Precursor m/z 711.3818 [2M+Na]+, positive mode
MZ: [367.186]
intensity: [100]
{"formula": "C17H24N6O2", "instrument": "Bruker timsTOF Pro 2", "collision_energy": "20 eV", "ccs": "268.6"}
